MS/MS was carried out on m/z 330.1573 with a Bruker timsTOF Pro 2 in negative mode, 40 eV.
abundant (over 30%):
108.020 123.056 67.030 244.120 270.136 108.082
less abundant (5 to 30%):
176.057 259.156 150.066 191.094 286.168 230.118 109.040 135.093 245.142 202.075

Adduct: [M-H]-
Formula: C16H21N5O3
Precursor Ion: C16H20N5O3-
Fragments: 270.136 C14H16N5O-, 244.120 C12H14N5O-, 123.056 C6H7N2O-, 108.020 C4H2N3O-, 67.030 C3H3N2-
Groups: carboxylic acid, amide, pyrazole
Smiles: CC(C)(C(=O)O)n1cc(NC(=O)c2ccnn2C2CCCC2)cn1
Name: 2-[4-(1-cyclopentyl-1H-pyrazole-5-amido)-1H-pyrazol-1-yl]-2-methylpropanoic acid
